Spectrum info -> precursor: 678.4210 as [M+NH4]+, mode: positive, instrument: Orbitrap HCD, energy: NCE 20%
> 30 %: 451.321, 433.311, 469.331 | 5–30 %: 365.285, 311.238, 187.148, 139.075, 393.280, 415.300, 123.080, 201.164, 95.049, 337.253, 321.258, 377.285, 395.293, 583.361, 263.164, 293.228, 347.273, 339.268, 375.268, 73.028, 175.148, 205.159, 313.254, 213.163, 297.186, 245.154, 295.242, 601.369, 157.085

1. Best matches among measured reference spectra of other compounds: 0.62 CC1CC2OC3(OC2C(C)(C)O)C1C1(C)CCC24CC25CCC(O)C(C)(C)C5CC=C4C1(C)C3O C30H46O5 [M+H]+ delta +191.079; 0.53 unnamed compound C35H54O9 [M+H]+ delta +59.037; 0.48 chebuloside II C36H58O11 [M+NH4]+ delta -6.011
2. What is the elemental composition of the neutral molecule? C37H56O10
3. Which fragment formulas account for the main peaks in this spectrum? 469.331 C30H45O4+; 451.321 C30H43O3+; 433.311 C30H41O2+; 393.280 C27H37O2+; 365.285 C26H37O+; 311.238 C22H31O+; 187.148 C14H19+; 139.075 C8H11O2+
4. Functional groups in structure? ester, alcohol, glycoside, epoxide, steroid-type tetracycle
5. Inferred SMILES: CC(=O)OC1CC23CC24CCC(OC2OCC(O)C(O)C2O)C(C)(C)C4CCC3C2(C)CC3OC4(CC(C)C3C12C)OCC1(C)OC14
6. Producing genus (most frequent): Actaea
